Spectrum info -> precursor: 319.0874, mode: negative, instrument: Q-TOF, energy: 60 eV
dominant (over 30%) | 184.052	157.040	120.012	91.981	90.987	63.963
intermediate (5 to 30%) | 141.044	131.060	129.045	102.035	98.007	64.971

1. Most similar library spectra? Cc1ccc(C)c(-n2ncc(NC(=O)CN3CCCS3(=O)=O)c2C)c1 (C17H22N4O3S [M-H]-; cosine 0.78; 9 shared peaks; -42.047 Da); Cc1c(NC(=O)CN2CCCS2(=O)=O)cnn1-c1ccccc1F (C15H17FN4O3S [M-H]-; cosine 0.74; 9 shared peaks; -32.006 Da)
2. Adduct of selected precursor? [M-H]-
3. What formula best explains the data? C14H16N4O3S
4. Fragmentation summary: 184.052 C10H6N3O-; 120.012 C3H6NO2S-; 91.981 CH2NO2S-; 90.987 C2H3O2S-; 64.971 HO2S-; 63.963 O2S-
5. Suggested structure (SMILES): c1cccc(-n2cc(NC(=O)CN3CCCS3(=O)=O)cn2)c1
